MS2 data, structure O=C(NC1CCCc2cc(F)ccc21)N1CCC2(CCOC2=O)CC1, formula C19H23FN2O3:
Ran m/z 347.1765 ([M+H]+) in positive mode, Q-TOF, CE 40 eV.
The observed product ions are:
peak_mz: [95.086,96.082,109.046,110.097,149.077,154.087,156.103,182.082]
rel_int: [5,2,11,2,100,3,34,40]
label: ["C7H11+","C6H10N+","C7H6F+","C7H12N+","C10H10F+","C8H12NO2+","C8H14NO2+","C9H12NO3+"]
Ion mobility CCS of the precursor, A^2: 180.2
